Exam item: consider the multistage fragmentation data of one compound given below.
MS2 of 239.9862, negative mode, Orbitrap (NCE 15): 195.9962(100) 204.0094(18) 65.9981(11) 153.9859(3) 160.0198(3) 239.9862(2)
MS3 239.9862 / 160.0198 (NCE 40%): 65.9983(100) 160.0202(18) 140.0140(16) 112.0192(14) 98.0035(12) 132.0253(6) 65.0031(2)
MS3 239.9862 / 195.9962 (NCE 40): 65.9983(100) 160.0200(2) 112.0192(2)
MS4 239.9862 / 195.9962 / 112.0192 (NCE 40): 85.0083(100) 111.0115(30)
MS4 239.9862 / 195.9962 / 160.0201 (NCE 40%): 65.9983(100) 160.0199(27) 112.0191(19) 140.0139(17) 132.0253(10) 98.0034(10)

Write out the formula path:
C10H4ClFNO3-, minus CHClO2 gives C9H3FNO-
C10H4ClFNO3-, minus CO2 gives C9H4ClFNO-, minus ClH gives C9H3FNO-
{"adduct": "[M-H]-", "formula": "C10H5ClFNO3", "smiles": "O=C(O)c1cnoc1-c1ccc(F)cc1Cl"}
